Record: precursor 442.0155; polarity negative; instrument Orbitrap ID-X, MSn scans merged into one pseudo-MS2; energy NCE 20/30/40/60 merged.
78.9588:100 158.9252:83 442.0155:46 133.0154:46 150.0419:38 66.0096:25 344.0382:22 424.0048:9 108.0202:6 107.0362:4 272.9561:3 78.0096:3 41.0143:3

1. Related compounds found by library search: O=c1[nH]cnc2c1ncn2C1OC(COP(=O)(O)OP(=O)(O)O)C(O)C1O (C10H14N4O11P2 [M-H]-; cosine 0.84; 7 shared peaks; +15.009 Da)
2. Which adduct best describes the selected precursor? [M-H]-
3. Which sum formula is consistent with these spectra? C10H15N5O11P2
4. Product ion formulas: 344.0382 C10H11N5O7P-; 158.9252 HO6P2-; 150.0419 C5H4N5O-; 133.0154 C5HN4O-; 78.9588 O3P-
5. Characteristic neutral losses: H3O4P (phosphoric acid) to 344.0382
6. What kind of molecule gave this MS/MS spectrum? Purine ribonucleotides
7. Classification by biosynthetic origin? Carbohydrates; Nucleosides; Purine nucleos(t)ides
8. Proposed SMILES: Nc1nc(=O)c2ncn(C3OC(COP(=O)(O)OP(=O)(O)O)C(O)C3O)c2[nH]1
9. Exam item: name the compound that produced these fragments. Guanosine Diphosphate
